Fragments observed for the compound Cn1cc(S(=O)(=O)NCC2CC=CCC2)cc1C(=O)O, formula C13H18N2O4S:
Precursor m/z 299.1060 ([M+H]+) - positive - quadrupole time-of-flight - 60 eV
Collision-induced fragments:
78.0346:36 79.0424:27 80.0495:59 94.0281:12 95.0864:11 96.0436:8 140.0345:100 140.0485:14
CCS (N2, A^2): 194.4
